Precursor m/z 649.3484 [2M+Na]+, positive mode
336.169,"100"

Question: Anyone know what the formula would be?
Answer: C18H23N3O2
Question: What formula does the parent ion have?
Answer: C36H46N6NaO4+
Question: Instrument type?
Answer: Bruker timsTOF Pro 2
Question: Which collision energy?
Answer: 40 eV
Question: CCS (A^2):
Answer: 254.8
